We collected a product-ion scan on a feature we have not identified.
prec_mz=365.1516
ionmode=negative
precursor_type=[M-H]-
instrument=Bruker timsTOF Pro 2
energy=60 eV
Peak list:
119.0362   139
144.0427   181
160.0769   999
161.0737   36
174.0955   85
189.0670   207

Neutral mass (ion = [M-H]-): 365.1516 + 1.0073 = 366.1589 Da.
Against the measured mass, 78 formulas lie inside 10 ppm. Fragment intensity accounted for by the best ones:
C18H23FN2O5 -0.6 ppm, 100%
C14H22N8O2S +0.6 ppm, 100%
C21H22N2O4 +2.5 ppm, 100%
C11H20F2N8O4 +3.6 ppm, 100%
Coverage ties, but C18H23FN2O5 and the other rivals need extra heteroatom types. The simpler C21H22N2O4 is right (+2.5 ppm; RDBE 12).
Reading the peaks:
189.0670 C10H9N2O2-, loss of C11H12O2
174.0955 C11H12NO-, loss of C10H9NO3
161.0737 C9H9N2O-, loss of C12H12O3
160.0769 C10H10NO-, loss of C11H11NO3
Compound: 7-(6-methoxy-1,3-dimethyl-1,2,3,4-tetrahydroisoquinoline-2-carbonyl)-3,4-dihydro-2H-1,4-benzoxazin-3-one. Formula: C21H22N2O4. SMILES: COc1ccc2c(c1)CC(C)N(C(=O)c1ccc3c(c1)OCC(=O)N3)C2C.
